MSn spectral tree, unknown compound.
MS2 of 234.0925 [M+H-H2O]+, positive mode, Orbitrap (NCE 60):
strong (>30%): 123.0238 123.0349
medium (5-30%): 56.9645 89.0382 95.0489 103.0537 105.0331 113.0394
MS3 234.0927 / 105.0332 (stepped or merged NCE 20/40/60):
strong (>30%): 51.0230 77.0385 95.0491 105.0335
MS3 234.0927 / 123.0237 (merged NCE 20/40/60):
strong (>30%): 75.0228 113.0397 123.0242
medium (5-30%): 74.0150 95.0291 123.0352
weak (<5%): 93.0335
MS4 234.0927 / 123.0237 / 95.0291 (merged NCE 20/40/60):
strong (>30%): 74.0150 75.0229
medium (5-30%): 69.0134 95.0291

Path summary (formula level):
C13H13FNO2+, minus C6H8FNO gives C7H5O+
C13H13FNO2+, minus C6H9NO gives C7H4FO+, minus CO gives C6H4F+
Write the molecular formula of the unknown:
C13H14FNO3
Compound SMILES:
Fc1ccccc1C(=O)N1CCCC(C(=O)O)C1
